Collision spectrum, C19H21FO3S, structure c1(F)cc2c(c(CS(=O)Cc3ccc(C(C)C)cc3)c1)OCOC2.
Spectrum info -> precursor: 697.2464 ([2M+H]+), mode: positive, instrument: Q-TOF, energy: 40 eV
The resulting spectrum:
TALL, 30-100%	133.1022
MEDIUM, 5-30%	319.1168 [C18H20FO2S+], 137.0402 [C8H6FO+]
SHORT, 0-5%	132.0935 [C10H12+], 105.0701 [C8H9+]
